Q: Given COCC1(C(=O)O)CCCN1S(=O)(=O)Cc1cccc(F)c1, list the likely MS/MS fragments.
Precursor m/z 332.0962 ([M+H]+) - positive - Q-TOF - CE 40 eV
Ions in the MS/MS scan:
big peaks: 135.0612, 109.0450 [C7H6F+], 84.0822 [C5H10N+], 208.0318, 251.0832, 133.0652 | mid-size peaks: 160.0933, 175.0407, 121.0642, 153.0925, 143.0593 [C6H9NO3+], 190.0662, 131.0590 [C5H9NO3+], 130.0759, 135.0775, 159.0558, 227.9978
Ion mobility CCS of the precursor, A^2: 174.0
